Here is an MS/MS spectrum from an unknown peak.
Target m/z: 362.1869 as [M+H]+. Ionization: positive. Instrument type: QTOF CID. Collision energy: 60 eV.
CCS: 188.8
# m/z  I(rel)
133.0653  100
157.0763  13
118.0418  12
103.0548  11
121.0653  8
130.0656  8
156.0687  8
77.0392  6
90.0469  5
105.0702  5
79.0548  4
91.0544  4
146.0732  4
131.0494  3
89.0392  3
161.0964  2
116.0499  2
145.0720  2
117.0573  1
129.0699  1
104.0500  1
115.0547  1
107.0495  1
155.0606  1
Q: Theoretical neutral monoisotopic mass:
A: 361.1790
Q: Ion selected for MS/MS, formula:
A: C22H24N3O2+
Q: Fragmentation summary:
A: 157.0763 C10H9N2+, 133.0653 C9H9O+, 130.0656 C9H8N+, 121.0653 C8H9O+, 103.0548 C8H7+
Q: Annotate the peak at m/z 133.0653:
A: C9H9O+
Q: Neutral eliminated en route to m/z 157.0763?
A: C12H15NO2
Q: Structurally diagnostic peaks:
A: 77.0392 = phenyl
Q: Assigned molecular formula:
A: C22H23N3O2
Q: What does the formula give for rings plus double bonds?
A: 13
Q: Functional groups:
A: amide, methoxy, benzene ring, imidazole
Q: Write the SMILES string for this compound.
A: COc1ccc(C2(C(=O)NCc3nccn3-c3ccccc3)CCC2)cc1
